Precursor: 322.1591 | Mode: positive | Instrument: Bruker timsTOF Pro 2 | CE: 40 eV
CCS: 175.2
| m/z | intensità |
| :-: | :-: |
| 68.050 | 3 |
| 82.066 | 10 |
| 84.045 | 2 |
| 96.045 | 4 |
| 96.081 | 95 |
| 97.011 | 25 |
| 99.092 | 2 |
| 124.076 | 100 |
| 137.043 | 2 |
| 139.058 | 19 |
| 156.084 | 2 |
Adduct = [M+H]+
Candidate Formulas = C16H23N3O2S (+2.3 ppm), C18H24ClNO2 (+7.1 ppm), C17H24NO3P (+7.6 ppm); 34 CHNOPSFCl formulas within 10 ppm
Formula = C16H23N3O2S
Fragments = 139.058 C8H11S+, 124.076 C7H10NO+, 97.011 C5H5S+, 96.081 C6H10N+, 96.045 C5H6NO+, 82.066 C5H8N+, 68.050 C4H6N+
Smiles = CC(CNC(=O)NC1CC(=O)N(C2CC2)C1)Cc1cccs1
